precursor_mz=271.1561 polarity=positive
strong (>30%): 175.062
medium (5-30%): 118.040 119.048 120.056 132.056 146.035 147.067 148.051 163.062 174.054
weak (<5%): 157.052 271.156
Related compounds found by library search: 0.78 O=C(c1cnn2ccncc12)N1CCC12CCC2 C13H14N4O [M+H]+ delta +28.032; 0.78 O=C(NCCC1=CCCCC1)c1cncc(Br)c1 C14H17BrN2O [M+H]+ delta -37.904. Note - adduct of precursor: [M+H]+. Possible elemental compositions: C15H18N4O (+2.8 ppm), C11H23FO6 (+3.5 ppm), C9H20F2N4O3 (-5.6 ppm), C10H18F4N4 (+7.6 ppm), C8H15FN10 (+8.5 ppm); 16 CHNOPSFCl formulas within 10 ppm. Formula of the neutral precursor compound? C15H18N4O. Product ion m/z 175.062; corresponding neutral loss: C7H12. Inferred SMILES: O=C(c1cnc2[nH]cnc2c1)N1CCC1C1CCCC1. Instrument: Bruker timsTOF Pro 2. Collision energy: 40 eV. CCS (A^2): 169.6.
